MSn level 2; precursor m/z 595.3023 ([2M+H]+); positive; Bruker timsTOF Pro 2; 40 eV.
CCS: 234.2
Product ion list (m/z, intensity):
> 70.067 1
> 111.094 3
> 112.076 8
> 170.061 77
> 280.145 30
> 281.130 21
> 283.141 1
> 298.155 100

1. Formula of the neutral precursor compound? C17H19N3O2
2. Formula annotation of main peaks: 298.155 C17H20N3O2+; 280.145 C17H18N3O+; 170.061 C11H8NO+
3. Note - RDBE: 10
4. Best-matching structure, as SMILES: CC1NC(=O)CCC1NC(=O)c1ccc(C2(C#N)CC2)cc1
